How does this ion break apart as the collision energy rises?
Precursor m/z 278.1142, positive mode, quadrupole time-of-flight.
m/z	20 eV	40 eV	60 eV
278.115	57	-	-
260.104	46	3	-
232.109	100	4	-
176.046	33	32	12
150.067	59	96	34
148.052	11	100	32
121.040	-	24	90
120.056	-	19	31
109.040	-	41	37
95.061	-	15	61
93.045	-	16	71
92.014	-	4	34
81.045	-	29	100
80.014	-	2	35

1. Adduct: [M+H]+
2. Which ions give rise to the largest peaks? 260.104 C13H14N3O3+, 232.109 C12H14N3O2+, 176.046 C8H6N3O2+, 150.067 C7H8N3O+, 148.052 C7H6N3O+, 121.040 C6H5N2O+, 120.056 C6H6N3+, 93.045 C5H5N2+
3. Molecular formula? C13H15N3O4
4. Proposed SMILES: c1(C)noc2ncc(NC(=O)CC(C)CC(=O)O)cc12
